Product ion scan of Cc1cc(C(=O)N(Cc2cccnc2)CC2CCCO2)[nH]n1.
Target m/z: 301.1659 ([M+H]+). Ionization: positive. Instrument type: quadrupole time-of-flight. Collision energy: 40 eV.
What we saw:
92.0506 [100] C6H6N+; 94.0662 [20] C6H8N+; 109.0406 [87] C5H5N2O+; 109.0769 [4] C6H9N2+; 121.0769 [4] C7H9N2+; 174.1035 [3] C10H12N3+; 193.1344 [8] C11H17N2O+; 200.0826 [15] C11H10N3O+
Collision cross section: 174.7
